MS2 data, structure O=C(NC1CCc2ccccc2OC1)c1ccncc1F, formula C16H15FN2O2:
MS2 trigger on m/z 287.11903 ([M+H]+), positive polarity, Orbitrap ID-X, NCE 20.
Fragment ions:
|mz|relative abundance|
|-----|-----|
|287.11908|999|
|147.07997|149|
|141.04546|24|
|98.03964|48|
